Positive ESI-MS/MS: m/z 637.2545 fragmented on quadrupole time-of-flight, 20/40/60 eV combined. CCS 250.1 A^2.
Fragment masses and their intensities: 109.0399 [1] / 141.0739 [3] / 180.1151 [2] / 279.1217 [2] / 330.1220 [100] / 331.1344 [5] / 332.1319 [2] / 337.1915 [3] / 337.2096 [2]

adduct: [2M+Na]+
neutral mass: 307.1321
formula: C18H17N3O2
fragments: 330.1220 C18H17N3NaO2+
smiles: Cc1cccc(C)c1NC(=O)Cn1cnc2ccccc2c1=O
name: N-(2,6-dimethylphenyl)-2-(4-oxo-3,4-dihydroquinazolin-3-yl)acetamide
